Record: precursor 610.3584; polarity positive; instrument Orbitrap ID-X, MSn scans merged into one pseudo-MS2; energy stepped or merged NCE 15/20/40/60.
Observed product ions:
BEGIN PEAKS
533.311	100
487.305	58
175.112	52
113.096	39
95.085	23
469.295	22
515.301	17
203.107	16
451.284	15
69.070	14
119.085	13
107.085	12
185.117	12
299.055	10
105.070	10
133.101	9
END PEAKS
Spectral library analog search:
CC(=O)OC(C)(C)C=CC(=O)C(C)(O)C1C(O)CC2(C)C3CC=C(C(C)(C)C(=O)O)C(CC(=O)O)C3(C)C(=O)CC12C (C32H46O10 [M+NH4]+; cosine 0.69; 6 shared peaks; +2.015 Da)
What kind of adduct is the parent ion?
[M+NH4]+
Formulas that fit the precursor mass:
C32H48O10 (-0.3 ppm), C26H49FN6O4S2 (+0.8 ppm), C25H54ClFN4O4S2 (-2.2 ppm), C35H46FN2O3P (+2.6 ppm), C26H49F5N4OS2 (-3.7 ppm); 178 CHNOPSFCl formulas within 5 ppm
Suggest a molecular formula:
C32H48O10
Formula, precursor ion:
C32H52NO10+
What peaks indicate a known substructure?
69.070 = prenyl cation
How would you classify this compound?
Lipids and lipid-like molecules > Prenol lipids > Triterpenoids
What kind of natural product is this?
Terpenoids / Triterpenoids
Functional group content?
carboxylic acid, ester, ketone, alcohol
In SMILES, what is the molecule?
CC(=O)OC(C)(C)CCC(=O)C(C)(O)C1C(O)CC2(C)C3CC=C(C(C)(C)C(=O)O)C(CC(=O)O)C3(C)C(=O)CC12C
Isolated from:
Trichosanthes cucumeroides
